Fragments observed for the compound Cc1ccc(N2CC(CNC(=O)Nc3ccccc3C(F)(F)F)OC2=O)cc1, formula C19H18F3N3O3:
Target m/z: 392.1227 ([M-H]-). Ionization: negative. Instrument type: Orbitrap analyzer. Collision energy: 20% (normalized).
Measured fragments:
41.9980 <23.0>
106.0655 <3.8>
160.0370 <100.0>
185.0323 <4.0>
187.0866 <29.9>
348.1315 <22.7>
